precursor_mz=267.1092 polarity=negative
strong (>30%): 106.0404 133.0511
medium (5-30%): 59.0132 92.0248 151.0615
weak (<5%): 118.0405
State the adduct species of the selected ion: [M-H]-. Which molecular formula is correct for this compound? C11H16N4O4. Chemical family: Organoheterocyclic compounds / Imidazodiazepines. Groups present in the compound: alcohol, imidazole. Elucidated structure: OCC1OC(n2cnc3c2NC=NCC3O)CC1O. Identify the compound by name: pentostatin. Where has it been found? Streptomyces antibioticus, Aspergillus nidulans. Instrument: Orbitrap ID-X. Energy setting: NCE 60.
